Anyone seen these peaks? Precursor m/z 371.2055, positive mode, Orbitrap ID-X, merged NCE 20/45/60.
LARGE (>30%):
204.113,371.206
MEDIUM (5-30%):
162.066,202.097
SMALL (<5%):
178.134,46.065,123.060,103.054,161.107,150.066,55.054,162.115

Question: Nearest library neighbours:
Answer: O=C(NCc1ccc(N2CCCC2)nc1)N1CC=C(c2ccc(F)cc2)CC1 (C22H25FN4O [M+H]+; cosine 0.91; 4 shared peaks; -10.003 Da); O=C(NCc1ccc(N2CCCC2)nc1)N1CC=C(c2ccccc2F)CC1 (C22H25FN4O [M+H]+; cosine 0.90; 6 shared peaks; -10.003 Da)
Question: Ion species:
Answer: [M+H]+
Question: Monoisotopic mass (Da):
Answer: 370.1980
Question: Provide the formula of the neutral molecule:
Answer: C18H25F3N4O
Question: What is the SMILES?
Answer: O=C(NCc1ccnc(N2CCCC2)c1)NC1CCC(C(F)(F)F)CC1
